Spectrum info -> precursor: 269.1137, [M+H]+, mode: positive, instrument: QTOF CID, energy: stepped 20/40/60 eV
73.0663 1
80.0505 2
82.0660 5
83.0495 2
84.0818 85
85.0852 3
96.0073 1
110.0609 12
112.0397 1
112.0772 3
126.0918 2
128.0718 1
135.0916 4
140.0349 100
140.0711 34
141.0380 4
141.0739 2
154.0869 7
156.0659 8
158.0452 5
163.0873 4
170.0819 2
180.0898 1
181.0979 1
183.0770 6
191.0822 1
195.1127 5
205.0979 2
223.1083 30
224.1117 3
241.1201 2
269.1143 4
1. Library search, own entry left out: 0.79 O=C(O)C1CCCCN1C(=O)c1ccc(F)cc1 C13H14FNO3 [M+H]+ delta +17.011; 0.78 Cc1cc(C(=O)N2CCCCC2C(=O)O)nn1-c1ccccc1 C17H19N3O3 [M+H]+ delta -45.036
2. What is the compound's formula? C12H16N2O5
3. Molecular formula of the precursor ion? C12H17N2O5+
4. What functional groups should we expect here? carboxylic acid, amide, methoxy
5. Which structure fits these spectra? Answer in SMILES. COCc1cc(C(=O)N(C2CC2)C(C)C(=O)O)no1
